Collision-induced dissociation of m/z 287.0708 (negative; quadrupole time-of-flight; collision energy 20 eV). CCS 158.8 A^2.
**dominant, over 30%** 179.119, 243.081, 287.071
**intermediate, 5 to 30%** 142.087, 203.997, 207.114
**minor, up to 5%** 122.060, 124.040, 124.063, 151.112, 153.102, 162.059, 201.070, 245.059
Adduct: [M-H]-. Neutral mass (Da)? 288.0780. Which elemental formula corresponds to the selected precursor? C11H15N2O5S-. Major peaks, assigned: 243.081 C10H15N2O3S-; 142.087 C7H12NO2-. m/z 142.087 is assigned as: C7H12NO2-. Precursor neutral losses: CO2 (carbon dioxide) to 243.081. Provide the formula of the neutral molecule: C11H16N2O5S. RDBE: 5. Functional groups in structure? carboxylic acid, sulfonamide, piperidine. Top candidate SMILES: O=C(O)CC1CCCCN1S(=O)(=O)Cc1ccon1.
